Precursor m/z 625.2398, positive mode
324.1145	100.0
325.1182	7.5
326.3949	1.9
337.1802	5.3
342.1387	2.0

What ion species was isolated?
[2M+Na]+
Elemental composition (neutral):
C16H19N3OS
What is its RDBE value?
9
Instrument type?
Bruker timsTOF Pro 2
Collision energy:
40 eV
CCS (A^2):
258.4
